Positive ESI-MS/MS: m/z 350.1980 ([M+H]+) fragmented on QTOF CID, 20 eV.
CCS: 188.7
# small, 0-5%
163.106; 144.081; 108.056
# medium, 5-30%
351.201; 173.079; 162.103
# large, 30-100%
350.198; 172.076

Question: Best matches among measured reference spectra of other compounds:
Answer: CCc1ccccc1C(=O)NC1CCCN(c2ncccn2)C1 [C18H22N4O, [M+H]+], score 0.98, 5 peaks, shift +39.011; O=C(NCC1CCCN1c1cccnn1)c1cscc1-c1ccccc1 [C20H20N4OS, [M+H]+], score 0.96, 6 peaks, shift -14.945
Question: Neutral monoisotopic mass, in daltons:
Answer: 349.1903
Question: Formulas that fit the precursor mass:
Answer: C12H25ClFN9 (+0.5 ppm), C20H23N5O (+1.3 ppm), C12H24F5N5O (+1.8 ppm), C16H28FNO6 (+1.9 ppm), C18H28N3O2P (-3.4 ppm); 30 CHNOPSFCl formulas within 10 ppm
Question: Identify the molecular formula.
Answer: C20H23N5O
Question: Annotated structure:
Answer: N1(c2ncccn2)CCC(NC(=O)c2cccc(N3CC=CC3)c2)CC1
Question: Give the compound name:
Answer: 3-(2,5-dihydro-1H-pyrrol-1-yl)-N-[1-(pyrimidin-2-yl)piperidin-4-yl]benzamide
